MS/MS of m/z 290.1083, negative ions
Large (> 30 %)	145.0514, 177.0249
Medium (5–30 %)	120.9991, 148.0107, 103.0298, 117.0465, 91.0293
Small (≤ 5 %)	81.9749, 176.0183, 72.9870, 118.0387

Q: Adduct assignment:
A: [M-H]-
Q: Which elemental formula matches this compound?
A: C13H17N5OS
Q: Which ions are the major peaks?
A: 177.0249 C7H5N4S-; 145.0514 C7H5N4-
Q: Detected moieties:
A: amide; thioether; pyridine
Q: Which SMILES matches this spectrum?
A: n1[nH]c(-c2cccnc2)nc1SCCCC(=O)N(C)C
Q: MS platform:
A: Bruker timsTOF Pro 2
Q: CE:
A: 60 eV
Q: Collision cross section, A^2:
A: 169.0
